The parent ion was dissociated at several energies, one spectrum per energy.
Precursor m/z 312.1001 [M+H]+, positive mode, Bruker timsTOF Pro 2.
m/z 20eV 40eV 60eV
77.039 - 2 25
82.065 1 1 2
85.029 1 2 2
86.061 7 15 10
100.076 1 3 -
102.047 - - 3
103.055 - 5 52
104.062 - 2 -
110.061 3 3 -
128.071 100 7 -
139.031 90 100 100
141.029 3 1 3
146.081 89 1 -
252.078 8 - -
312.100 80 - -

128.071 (C6H10NO2+) dominates at low energy and 139.031 (C8H8Cl+) at high energy.
- Annotate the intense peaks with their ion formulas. 146.081 C6H12NO3+, 139.031 C8H8Cl+, 128.071 C6H10NO2+, 103.055 C8H7+, 86.061 C4H8NO+, 77.039 C6H5+
- Which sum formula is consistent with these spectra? C15H18ClNO4
- Any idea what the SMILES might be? C1(CC(=O)O)CN(C(=O)Cc2c(C)cccc2Cl)CCO1
